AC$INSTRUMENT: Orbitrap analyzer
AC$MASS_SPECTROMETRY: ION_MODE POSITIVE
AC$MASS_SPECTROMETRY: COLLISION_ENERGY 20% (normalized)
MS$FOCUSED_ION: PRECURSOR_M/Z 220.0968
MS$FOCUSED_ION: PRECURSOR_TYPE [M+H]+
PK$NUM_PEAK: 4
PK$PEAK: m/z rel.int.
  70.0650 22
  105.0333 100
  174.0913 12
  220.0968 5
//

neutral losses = CH2O2 (formic acid (or H2O + CO)) to 174.0913
formula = C12H13NO3
smiles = O=C(O)C1CCCN1C(=O)c1ccccc1
